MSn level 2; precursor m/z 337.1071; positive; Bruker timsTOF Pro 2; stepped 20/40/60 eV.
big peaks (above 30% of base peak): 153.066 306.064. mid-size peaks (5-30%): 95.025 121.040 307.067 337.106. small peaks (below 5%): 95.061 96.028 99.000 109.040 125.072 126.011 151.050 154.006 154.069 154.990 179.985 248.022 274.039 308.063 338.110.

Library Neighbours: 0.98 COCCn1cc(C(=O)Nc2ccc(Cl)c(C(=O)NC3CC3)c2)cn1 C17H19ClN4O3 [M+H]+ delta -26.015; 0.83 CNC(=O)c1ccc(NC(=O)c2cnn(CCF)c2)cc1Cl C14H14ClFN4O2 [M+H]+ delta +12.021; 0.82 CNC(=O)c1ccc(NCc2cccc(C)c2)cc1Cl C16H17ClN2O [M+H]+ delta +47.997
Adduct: [M+H]+
Neutral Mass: 336.0989
Formula: C15H17ClN4O3
Fragments: 306.064 C14H13ClN3O3+, 179.985 C8H3ClNO2+, 153.066 C7H9N2O2+, 121.040 C6H5N2O+, 95.025 C4H3N2O+
Neutral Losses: CH5N (methylamine) to 306.064
Smiles: CNC(=O)c1cc(NC(=O)c2cnn(CCOC)c2)ccc1Cl
Name: N-[4-chloro-3-(methylcarbamoyl)phenyl]-1-(2-methoxyethyl)-1H-pyrazole-4-carboxamide
